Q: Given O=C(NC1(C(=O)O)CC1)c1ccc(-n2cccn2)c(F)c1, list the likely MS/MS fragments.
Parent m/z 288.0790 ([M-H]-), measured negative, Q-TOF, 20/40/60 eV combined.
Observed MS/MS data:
mz,intensity
114.0355,664
134.0416,23
141.0458,488
161.0519,999
194.0357,81
215.0497,248
216.0571,30
217.0781,32
244.0887,480
288.0789,542
Collision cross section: 169.8
